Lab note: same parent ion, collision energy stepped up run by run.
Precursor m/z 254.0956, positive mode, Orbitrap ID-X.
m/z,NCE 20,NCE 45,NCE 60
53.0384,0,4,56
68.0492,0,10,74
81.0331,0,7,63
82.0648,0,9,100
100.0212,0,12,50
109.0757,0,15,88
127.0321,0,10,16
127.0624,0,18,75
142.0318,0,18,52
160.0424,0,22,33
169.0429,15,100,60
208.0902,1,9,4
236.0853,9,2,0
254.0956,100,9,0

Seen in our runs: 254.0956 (C11H16N3O2S+) tops the low-energy scan, 82.0648 (C5H8N+) tops the high-energy scan.
1. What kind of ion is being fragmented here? [M+H]+
2. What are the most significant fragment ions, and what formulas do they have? 127.0624 C6H9NO2+, 127.0321 C5H7N2S+, 82.0648 C5H8N+, 81.0331 C5H5O+, 68.0492 C4H6N+, 53.0384 C4H5+
3. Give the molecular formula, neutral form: C11H15N3O2S
4. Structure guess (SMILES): O=C(O)C1CCCN(c2nc(C3CC3)ns2)C1
